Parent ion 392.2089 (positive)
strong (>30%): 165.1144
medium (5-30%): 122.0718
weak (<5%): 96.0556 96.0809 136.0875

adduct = [M+H]+
candidate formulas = C16H30ClF4N3O (+0.7 ppm), C15H30F4N3O2P (+1.1 ppm), C22H25N5O2 (+2.0 ppm), C17H33F4NS2 (+6.6 ppm); 64 CHNOPSFCl formulas within 10 ppm
formula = C22H25N5O2
fragments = 165.1144 C8H13N4+; 122.0718 C6H8N3+
groups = amide, tertiary amine, benzene ring, piperidine
name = N-[2-(4-methylphenoxy)phenyl]-2-[3-(4H-1,2,4-triazol-3-yl)piperidin-1-yl]acetamide
smiles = c1cc(C)ccc1Oc1ccccc1NC(=O)CN1CCCC(c2nnc[nH]2)C1
instrument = Bruker timsTOF Pro 2
collision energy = 40 eV
ccs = 200.2
